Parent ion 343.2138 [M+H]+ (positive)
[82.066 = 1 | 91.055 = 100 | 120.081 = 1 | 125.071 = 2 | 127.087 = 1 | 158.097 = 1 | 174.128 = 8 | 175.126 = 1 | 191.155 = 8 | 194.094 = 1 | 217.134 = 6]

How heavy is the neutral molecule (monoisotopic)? 342.2056
Top-ranked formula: C19H26N4O2
Annotate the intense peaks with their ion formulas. 217.134 C13H17N2O+, 191.155 C12H19N2+, 174.128 C12H16N+, 91.055 C7H7+
Identify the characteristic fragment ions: 91.055 = benzyl/tropylium
SMILES: CCc1noc(C)c1NC(=O)NC1CN(Cc2ccccc2)CC1C
Identify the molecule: 1-(1-benzyl-4-methylpyrrolidin-3-yl)-3-(3-ethyl-5-methyl-1,2-oxazol-4-yl)urea
MS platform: Bruker timsTOF Pro 2
CE: 40 eV
CCS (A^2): 185.1
